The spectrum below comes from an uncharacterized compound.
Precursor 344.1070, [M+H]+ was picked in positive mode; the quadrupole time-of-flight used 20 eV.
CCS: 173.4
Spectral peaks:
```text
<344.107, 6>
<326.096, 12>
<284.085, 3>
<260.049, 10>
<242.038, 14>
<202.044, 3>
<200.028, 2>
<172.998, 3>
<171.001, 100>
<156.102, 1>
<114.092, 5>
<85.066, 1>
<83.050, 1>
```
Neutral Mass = 343.0987
Precursor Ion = C16H20ClFNO4+
Neutral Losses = H2O (water) to 326.096
Formula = C16H19ClFNO4
Rdbe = 7
Groups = carboxylic acid, amide, benzene ring, aryl fluoride, aryl chloride
Smiles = Cc1cc(C(=O)N(CCC(=O)O)C2CCOCC2)c(Cl)cc1F
